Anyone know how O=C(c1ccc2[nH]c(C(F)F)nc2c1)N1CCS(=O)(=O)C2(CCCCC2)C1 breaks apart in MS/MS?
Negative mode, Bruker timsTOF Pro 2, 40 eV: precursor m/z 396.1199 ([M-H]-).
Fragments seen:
below 5%: m/z 147.037 [C8H4FN2-] / 166.035 / 236.064 [C11H8F2N3O-] / 312.153 / 330.144 [C18H18F2N3O-]
5-30%: m/z 167.043 [C8H5F2N2-] / 284.121 / 332.159 [C18H20F2N3O-] / 376.115 [C18H19FN3O3S-]
above 30% of base peak: m/z 304.128 [C16H16F2N3O-] / 396.121 [C18H20F2N3O3S-]
